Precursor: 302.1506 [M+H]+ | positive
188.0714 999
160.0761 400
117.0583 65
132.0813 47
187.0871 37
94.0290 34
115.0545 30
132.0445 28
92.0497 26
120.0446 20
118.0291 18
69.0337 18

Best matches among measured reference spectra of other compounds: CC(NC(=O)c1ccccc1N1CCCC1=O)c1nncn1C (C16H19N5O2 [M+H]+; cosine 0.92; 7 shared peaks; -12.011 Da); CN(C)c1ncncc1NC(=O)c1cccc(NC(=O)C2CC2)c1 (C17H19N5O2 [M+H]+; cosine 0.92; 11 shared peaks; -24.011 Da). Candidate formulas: C16H19N3O3 (+2.3 ppm), C16H22ClF2N (+8.1 ppm), C11H25F2N3S2 (-8.2 ppm); 30 CHNOPSFCl formulas within 10 ppm. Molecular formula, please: C16H19N3O3. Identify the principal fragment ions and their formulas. 188.0714 C11H10NO2+; 160.0761 C10H10NO+; 117.0583 C8H7N+. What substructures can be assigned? amide; lactam; benzene ring. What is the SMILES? O=C(NC1CCCNC1=O)c1cccc(NC(=O)C2CC2)c1. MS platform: Bruker timsTOF Pro 2. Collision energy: 40 eV. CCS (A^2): 174.9.
